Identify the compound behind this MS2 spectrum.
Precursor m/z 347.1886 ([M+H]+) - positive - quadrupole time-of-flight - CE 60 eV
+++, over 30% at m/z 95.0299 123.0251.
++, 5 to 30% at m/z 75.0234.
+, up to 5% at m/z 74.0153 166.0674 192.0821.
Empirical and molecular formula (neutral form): C18H23FN4O2. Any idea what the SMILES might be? CC(C)(C)c1nc(CN2CCN(C(=O)c3ccc(F)cc3)CC2)no1.
